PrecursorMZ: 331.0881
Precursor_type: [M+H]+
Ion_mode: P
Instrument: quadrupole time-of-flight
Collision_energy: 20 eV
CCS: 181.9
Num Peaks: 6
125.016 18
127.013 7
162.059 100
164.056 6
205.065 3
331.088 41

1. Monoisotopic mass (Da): 330.0805
2. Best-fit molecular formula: C14H19ClN2O3S
3. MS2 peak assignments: 205.065 C7H13N2O3S+, 162.059 C6H12NO2S+, 125.016 C7H6Cl+
4. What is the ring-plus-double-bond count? 6
5. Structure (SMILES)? O=C(CN1CCCS(=O)(=O)CC1)NCc1ccc(Cl)cc1
6. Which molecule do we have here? N-[(4-chlorophenyl)methyl]-2-(1,1-dioxo-1lambda6,4-thiazepan-4-yl)acetamide
